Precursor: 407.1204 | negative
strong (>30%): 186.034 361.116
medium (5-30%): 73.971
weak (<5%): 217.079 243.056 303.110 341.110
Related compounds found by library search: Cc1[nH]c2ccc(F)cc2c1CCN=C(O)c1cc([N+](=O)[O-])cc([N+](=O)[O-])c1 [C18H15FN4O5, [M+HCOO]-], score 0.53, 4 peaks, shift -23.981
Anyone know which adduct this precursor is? [M+HCOO]-
What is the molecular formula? C14H20F2N4O3S
Assign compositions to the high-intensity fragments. 361.116 C14H19F2N4O3S-, 186.034 C6H8N3O2S-
Which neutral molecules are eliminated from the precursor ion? CH2O2 (formic acid from the adduct) to 361.116
Structural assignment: O=C(COc1nsnc1N1CCOCC1)NCC1CCCC1(F)F
Which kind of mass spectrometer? Bruker timsTOF Pro 2
Energy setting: stepped 20/40/60 eV
CCS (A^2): 190.1
